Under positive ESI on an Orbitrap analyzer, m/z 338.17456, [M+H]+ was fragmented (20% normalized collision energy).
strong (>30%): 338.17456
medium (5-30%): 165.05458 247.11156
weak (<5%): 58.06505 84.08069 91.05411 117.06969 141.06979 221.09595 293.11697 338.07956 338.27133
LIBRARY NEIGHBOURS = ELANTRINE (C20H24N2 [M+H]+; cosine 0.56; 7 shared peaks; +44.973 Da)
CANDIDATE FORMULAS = C19H25F2NS (-0.9 ppm), C21H23NO3 (-1.5 ppm), C15H24N5O2P (+1.5 ppm), C15H29Cl2N3O (-4.4 ppm), C14H28FN3OS2 (+4.5 ppm); 22 CHNOPSFCl formulas within 5 ppm
FORMULA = C21H23NO3
FRAGMENTS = 293.11697 C19H17O3+; 247.11156 C18H15O+; 165.05458 C9H9O3+
NEUTRAL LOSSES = C2H7N (dimethylamine or ethylamine) to 293.11697
DIAGNOSTIC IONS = 58.06505 = dimethyliminium
SMILES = CN(C)CCC=C1c2ccccc2COc2ccc(CC(=O)O)cc21
NAME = Olopatadine
